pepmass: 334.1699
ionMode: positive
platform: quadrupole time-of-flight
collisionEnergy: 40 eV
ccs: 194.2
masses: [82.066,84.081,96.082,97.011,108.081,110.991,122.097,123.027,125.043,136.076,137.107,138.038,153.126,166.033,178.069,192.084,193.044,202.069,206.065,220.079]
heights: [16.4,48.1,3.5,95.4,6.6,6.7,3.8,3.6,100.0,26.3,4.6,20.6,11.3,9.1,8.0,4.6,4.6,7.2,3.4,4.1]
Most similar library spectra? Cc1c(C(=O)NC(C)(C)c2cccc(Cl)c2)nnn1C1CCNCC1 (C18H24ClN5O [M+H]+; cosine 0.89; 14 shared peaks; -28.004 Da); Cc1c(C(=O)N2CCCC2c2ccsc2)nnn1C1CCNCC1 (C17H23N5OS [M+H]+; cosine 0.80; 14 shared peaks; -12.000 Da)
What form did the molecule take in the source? [M+H]+
Which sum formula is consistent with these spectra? C16H23N5OS
MS2 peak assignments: 138.038 C7H8NS+; 125.043 C7H9S+; 97.011 C5H5S+; 84.081 C5H10N+; 82.066 C5H8N+
Characteristic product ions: 84.081 = tetrahydropyridinium (piperidine type)
Which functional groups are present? amide; secondary amine; piperidine; thiophene
Annotation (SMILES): CCC(NC(=O)c1nnn(C2CCNCC2)c1C)c1cccs1
